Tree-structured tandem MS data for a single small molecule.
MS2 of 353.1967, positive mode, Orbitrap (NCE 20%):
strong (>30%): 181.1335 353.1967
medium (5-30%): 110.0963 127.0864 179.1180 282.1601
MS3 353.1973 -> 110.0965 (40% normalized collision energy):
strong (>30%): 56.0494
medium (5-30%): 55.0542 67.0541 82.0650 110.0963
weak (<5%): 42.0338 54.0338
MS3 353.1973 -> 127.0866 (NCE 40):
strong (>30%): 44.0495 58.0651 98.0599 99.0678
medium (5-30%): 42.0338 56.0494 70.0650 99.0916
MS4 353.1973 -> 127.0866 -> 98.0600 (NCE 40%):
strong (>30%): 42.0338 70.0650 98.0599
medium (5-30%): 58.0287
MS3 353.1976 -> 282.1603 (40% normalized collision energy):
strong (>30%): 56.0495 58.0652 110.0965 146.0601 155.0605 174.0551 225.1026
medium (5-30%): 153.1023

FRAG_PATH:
C20H25N4O2+ -(C13H13N3O2)-> C7H12N+
C20H25N4O2+ -(C14H14N2O)-> C6H11N2O+ -(CH3N)-> C5H8NO+
C20H25N4O2+ -(C3H5NO)-> C17H20N3O+
By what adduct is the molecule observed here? [M+H]+. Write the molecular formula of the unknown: C20H24N4O2. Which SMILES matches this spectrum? C1(=O)C(N2CCC(NC(=O)c3nccc4ccccc34)CC2)CCN1C.
